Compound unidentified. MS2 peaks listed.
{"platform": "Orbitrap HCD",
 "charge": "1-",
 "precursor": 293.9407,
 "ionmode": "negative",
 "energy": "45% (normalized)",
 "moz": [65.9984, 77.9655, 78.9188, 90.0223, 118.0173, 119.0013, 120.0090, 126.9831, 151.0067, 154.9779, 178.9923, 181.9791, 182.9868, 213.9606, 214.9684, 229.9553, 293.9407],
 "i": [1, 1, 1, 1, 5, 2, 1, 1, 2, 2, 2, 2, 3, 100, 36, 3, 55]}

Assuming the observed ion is [M-H]-, M is 293.9407 + 1.0073 = 294.9480 Da.
The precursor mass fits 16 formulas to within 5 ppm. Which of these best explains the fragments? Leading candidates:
C6H8Cl2FNO5S -1.5 ppm, 90%
C7H6ClN3O4S2 -2.9 ppm, 99%
C7H3ClFN3O5S +4.7 ppm, 96%
C7H6ClN3O4S2 explains m/z 178.9923 as C7H3N2O2S-, a fragment for which C7H3ClFN3O5S has no subformula.
The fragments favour C7H6ClN3O4S2 (-2.9 ppm; RDBE 6).
The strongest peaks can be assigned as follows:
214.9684 C7H4ClN2O2S-, loss of HNO2S
213.9606 C7H3ClN2O2S-, loss of H2NO2S
It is chlorothiazide, C7H6ClN3O4S2; SMILES string NS(=O)(=O)c1cc2c(cc1Cl)NC=NS2(=O)=O.
Into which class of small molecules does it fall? Benzothiadiazines
